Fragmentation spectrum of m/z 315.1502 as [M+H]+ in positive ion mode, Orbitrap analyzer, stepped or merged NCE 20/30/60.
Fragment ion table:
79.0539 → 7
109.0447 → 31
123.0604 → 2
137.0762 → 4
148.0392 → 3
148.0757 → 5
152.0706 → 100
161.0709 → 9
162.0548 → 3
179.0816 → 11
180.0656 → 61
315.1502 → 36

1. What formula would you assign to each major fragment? 179.0816 C9H11N2O2+, 161.0709 C9H9N2O+, 148.0757 C9H10NO+, 109.0447 C7H6F+, 79.0539 C6H7+
2. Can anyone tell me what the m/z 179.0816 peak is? C9H11N2O2+
3. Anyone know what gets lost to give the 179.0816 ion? C9H9F
4. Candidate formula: C18H19FN2O2
5. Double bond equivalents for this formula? 10
6. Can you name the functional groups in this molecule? amide, benzene ring, pyridine, aryl fluoride
7. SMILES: CC(Cc1ccccc1F)NC(=O)c1cc2c(cn1)OCCC2
